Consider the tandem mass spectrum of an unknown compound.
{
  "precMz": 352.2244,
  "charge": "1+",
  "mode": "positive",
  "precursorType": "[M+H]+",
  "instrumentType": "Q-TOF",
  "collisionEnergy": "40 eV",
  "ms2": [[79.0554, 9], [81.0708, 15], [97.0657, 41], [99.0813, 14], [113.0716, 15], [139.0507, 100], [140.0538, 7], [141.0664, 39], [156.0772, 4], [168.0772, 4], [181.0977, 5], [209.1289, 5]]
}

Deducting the [M+H]+ adduct from the precursor gives 352.2244 - 1.0073 = 351.2171 Da.
Candidates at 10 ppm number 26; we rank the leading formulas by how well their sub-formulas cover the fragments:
C16H26FN7O -3.3 ppm, 97%
C18H29N3O4 +3.8 ppm, 97%
C17H32F2NO2P +9.3 ppm, 94%
C16H34NO5P -1.0 ppm, 88%
Tie-break: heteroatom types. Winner C18H29N3O4 (+3.8 ppm, RDBE 6); runner-up C16H26FN7O needs more element kinds.
Diagnostic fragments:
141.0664 C6H9N2O2+, loss of C12H21NO2
139.0507 C6H7N2O2+, loss of C12H23NO2
113.0716 C5H9N2O+, loss of C13H21NO3
97.0657 C6H9O+, loss of C12H21N3O3
81.0708 C6H9+, loss of C12H21N3O4
Fragmentation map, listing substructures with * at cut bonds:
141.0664 *Oc1c(C(*)=O)c(C)nn1C
139.0507 *Oc1c(C(*)=O)c(C)nn1C
113.0716 *Oc1c(*)c(C)nn1C
81.0708 *CCC1(*)CCC1
Compound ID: N-[2-(1-hydroxycyclobutyl)ethyl]-1,3-dimethyl-5-[(oxan-2-yl)methoxy]-1H-pyrazole-4-carboxamide; molecular formula C18H29N3O4; SMILES Cc1nn(C)c(OCC2CCCCO2)c1C(=O)NCCC1(O)CCC1
A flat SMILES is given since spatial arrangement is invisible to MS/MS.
